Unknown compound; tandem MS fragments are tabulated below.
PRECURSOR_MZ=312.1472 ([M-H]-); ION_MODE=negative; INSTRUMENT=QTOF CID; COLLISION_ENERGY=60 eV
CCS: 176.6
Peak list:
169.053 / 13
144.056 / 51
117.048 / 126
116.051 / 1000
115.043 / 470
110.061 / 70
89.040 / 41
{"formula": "C16H19N5O2", "smiles": "CNC(=O)C1CCCN(C(=O)c2nn[nH]c2-c2ccccc2)C1"}
